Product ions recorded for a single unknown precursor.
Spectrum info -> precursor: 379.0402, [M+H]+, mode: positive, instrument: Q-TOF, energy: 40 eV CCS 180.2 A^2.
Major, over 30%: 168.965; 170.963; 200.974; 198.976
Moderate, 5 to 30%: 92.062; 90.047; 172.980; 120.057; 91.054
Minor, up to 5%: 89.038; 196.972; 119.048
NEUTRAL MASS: 378.0328
FORMULA: C15H15BrN4O3
SMILES: COc1ccc(Br)cc1Cn1cnc2c1c(=O)n(C)c(=O)n2C
